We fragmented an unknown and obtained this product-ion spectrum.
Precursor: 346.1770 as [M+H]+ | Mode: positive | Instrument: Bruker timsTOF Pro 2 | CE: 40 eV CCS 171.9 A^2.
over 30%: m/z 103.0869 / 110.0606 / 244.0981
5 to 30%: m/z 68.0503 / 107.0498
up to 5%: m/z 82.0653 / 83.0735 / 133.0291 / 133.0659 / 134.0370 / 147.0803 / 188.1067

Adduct [M+H]+ -> M = 346.1770 - 1.0073 = 345.1697 Da
Of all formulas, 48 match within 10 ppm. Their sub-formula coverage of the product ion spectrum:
C11H23N9O2S +0.5 ppm, 100%
C18H23N3O4 +2.5 ppm, 100%
C16H25F2N3OS +3.1 ppm, 100%
C12H24N7O3P +5.5 ppm, 100%
C11H20FN9O3 +7.0 ppm, 100%
Fragment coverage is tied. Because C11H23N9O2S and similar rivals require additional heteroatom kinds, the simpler C18H23N3O4 is chosen (+2.5 ppm; RDBE 9).
Product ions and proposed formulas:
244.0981 C14H14NO3+, loss of C4H10N2O
110.0606 C6H8NO+, loss of C12H16N2O3
107.0498 C7H7O+, loss of C11H17N3O3; hydroxybenzyl
103.0869 C4H11N2O+, loss of C14H13NO3
68.0503 C4H6N+, loss of C14H18N2O4
Result: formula C18H23N3O4, SMILES Cc1onc(C)c1COc1ccc(CC(=O)NCC(=O)NCC)cc1
